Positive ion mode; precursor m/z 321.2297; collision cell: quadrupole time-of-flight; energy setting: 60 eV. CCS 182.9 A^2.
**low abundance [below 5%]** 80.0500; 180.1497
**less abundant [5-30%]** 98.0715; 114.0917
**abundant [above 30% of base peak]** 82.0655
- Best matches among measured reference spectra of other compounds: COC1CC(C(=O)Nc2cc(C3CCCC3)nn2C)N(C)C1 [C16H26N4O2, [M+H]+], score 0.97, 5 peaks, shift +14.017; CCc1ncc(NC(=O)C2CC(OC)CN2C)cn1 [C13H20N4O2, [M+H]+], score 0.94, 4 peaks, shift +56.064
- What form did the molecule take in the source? [M+H]+
- Formula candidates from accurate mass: C17H28N4O2 (+3.7 ppm), C12H29ClN8 (+6.4 ppm), C14H32N4O2S (-6.8 ppm); 12 CHNOPSFCl formulas within 10 ppm
- Which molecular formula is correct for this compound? C17H28N4O2
- Identify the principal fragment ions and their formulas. 114.0917 C6H12NO+, 98.0715 C4H8N3+, 82.0655 C5H8N+
- Rings/DBs: 6
- Structure, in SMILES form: COC1CC(C(=O)Nc2cc(C3CCCCC3)nn2C)N(C)C1
